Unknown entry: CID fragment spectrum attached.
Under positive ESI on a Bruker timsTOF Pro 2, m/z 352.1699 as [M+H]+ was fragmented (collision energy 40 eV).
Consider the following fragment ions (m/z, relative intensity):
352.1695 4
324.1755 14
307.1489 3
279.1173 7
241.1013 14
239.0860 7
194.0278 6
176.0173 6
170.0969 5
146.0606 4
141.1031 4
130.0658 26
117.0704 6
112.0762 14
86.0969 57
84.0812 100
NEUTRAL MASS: 351.1617
PRECURSOR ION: C17H26N3O3S+
FRAGMENTS: 324.1755 C16H26N3O2S+, 279.1173 C14H19N2O2S+, 241.1013 C11H17N2O2S+, 239.0860 C11H15N2O2S+, 130.0658 C9H8N+, 112.0762 C6H10NO+, 86.0969 C5H12N+, 84.0812 C5H10N+
NEUTRAL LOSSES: CO (carbon monoxide) to 324.1755
FORMULA: C17H25N3O3S
RDBE: 7
GROUPS: lactam; tertiary amine; sulfonamide; benzene ring
SMILES: CN(C)S(=O)(=O)c1cccc2c1CCN(C1CCCCNC1=O)C2
